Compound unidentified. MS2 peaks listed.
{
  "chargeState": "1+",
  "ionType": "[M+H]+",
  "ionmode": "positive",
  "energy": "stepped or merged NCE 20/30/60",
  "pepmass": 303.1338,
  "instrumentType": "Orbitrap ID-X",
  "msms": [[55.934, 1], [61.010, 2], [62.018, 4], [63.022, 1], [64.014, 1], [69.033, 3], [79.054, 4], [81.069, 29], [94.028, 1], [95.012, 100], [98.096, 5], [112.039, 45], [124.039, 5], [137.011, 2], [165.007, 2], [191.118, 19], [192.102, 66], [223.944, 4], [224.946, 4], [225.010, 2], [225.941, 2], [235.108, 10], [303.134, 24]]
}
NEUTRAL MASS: 302.1267
FRAGMENTS: 235.108 C12H15N2O3+, 192.102 C11H14NO2+, 191.118 C11H15N2O+, 124.039 C6H6NO2+, 112.039 C5H6NO2+, 98.096 C6H12N+, 95.012 C5H3O2+, 81.069 C6H9+
FORMULA: C16H18N2O4
RDBE: 9
SMILES: C1CCC(NC(=O)c2ccco2)C(NC(=O)c2ccco2)C1
